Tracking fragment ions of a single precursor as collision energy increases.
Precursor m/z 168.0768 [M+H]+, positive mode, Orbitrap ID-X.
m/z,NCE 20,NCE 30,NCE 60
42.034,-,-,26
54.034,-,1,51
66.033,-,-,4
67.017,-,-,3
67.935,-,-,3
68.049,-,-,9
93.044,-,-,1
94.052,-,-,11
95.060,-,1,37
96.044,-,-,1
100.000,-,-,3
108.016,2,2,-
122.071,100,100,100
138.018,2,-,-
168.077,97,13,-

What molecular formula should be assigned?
C7H9N3O2
Inferred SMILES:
Cc1cc(NCC(=O)O)ncn1
Name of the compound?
2-[(6-methylpyrimidin-4-yl)amino]acetic Acid
